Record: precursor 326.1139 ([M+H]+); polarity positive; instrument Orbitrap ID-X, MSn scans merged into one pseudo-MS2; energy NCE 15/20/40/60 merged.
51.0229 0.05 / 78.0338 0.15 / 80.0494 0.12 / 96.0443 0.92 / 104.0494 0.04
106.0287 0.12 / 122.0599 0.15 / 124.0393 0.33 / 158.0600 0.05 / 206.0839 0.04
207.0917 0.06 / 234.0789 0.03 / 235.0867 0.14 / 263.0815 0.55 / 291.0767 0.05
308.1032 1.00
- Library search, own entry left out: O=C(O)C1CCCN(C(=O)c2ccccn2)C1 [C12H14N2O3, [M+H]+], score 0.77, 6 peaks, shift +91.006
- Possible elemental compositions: C17H15N3O4 (+1.1 ppm), C9H19N5O6S (+3.1 ppm), C16H20ClNO4 (-4.5 ppm); 25 CHNOPSFCl formulas within 5 ppm
- What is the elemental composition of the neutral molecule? C17H15N3O4
- Which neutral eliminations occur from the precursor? H2O (water) to 308.1032
- Note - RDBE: 12
- Elucidated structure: NC(=O)CN1C(=O)C(O)(CC(=O)c2ccccn2)c2ccccc21
